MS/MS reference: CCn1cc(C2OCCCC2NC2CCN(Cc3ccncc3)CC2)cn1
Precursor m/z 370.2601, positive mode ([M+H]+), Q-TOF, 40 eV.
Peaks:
| m/z | rel. int. |
|---|---|
| 92.050 | 18 |
| 97.076 | 2 |
| 106.066 | 3 |
| 109.076 | 16 |
| 119.061 | 2 |
| 121.076 | 7 |
| 123.092 | 4 |
| 147.094 | 34 |
| 151.087 | 10 |
| 173.108 | 6 |
| 175.124 | 100 |
| 179.119 | 49 |
| 181.134 | 4 |
Ion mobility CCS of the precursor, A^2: 187.8
